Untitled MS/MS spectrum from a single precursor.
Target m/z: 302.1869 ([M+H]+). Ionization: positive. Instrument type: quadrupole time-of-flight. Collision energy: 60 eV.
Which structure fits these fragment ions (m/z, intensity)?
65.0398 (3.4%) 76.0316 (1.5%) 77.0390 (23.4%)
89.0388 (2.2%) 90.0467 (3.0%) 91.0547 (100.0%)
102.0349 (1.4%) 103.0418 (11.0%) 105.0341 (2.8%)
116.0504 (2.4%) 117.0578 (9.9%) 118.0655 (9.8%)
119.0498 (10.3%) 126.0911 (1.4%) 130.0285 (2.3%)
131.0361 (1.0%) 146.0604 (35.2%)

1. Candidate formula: C17H23N3O2
2. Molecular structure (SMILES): c1cc(CNCC2CN(C3CC3)CCO2)cc(C#N)c1OC
3. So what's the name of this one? 5-({[(4-cyclopropylmorpholin-2-yl)methyl]amino}methyl)-2-methoxybenzonitrile
